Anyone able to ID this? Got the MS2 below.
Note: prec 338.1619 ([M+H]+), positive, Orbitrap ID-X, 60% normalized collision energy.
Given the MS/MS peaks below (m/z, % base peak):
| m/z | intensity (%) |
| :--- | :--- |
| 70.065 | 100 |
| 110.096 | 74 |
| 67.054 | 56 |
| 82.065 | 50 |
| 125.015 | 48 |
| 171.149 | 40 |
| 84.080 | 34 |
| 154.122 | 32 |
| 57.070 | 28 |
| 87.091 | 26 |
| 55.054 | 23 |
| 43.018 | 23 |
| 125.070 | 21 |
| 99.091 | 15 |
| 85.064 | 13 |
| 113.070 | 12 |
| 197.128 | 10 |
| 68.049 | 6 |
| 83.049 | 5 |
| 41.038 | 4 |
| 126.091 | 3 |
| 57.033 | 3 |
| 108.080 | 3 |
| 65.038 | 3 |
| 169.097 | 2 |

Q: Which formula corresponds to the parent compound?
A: C17H24ClN3O2
Q: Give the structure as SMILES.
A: C1CC(NC(=O)NCc2ccc(Cl)cc2)CN1C1CCOCC1
